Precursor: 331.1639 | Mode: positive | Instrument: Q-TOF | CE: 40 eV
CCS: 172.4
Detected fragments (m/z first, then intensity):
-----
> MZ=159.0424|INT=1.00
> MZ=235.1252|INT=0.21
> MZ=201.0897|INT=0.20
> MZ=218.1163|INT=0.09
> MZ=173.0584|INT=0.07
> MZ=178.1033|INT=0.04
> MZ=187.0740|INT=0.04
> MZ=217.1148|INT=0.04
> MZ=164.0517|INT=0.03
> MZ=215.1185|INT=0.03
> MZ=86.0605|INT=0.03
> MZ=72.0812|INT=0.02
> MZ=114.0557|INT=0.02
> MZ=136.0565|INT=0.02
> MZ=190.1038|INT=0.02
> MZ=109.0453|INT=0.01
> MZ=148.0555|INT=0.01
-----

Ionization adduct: [M+H]+. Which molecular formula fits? C16H21F3N2O2. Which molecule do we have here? N-[({2-methyl-2-[3-(trifluoromethyl)phenyl]propyl}carbamoyl)methyl]propanamide. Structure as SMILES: CCC(=O)NCC(=O)NCC(C)(C)c1cccc(C(F)(F)F)c1.
